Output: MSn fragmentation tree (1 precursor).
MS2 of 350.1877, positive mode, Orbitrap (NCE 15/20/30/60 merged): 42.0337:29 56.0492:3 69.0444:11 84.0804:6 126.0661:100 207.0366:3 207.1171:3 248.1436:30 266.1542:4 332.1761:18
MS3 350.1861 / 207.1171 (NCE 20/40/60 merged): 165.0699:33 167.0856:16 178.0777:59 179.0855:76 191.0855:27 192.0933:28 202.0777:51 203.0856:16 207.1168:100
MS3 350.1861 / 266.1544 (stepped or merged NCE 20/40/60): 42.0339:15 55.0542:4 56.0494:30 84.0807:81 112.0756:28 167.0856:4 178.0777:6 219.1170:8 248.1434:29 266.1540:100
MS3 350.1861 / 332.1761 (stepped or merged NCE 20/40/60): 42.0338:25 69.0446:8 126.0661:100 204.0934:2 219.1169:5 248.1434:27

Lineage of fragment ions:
C21H24N3O2+, minus C5H9N3O2 gives C16H15+
C21H24N3O2+, minus C3H4N2O gives C18H20NO+
C21H24N3O2+, minus H2O gives C21H22N3O+
What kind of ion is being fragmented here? [M+H]+. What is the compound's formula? C21H23N3O2. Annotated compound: 4-{[1,1'-biphenyl]-4-yl}-1-[(3-methyl-1,2,4-oxadiazol-5-yl)methyl]piperidin-4-ol. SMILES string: Cc1noc(CN2CCC(O)(c3ccc(-c4ccccc4)cc3)CC2)n1.
